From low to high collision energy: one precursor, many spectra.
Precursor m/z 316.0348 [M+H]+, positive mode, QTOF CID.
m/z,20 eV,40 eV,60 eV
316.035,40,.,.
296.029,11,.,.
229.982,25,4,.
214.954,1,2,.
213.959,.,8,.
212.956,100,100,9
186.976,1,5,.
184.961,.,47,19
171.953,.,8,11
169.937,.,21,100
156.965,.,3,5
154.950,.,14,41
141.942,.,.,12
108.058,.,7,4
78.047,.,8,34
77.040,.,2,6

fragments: 296.029 C13H15BrNO2+, 229.982 C8H9BrNO2+, 212.956 C8H6BrO2+
formula: C13H15BrFNO2
smiles: C(=O)(NC1CCCC1F)c1cc(OC)ccc1Br
name: 2-bromo-N-[(1R,2S)-2-fluorocyclopentyl]-5-methoxybenzamide
